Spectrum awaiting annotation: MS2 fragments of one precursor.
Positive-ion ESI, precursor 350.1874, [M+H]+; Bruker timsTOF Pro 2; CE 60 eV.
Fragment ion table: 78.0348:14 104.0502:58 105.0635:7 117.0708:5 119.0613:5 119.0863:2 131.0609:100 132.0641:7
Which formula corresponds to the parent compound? C21H23N3O2
Which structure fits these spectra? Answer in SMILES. C(NC(=O)C1(c2ccc(C)cc2)CCOCC1)c1cnn2ccccc12
Library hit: 4-(4-methylphenyl)-N-({pyrazolo[1,5-a]pyridin-3-yl}methyl)oxane-4-carboxamide
